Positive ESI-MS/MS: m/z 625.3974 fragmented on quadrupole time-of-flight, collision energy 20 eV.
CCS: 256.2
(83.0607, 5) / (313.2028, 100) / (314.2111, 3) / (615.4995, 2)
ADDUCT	[2M+H]+
FORMULA	C18H24N4O
FRAGMENTS	313.2028 C18H25N4O+, 83.0607 C4H7N2+
SMILES	Cc1[nH]ncc1CNC(=O)NC1CCC(c2ccccc2)CC1
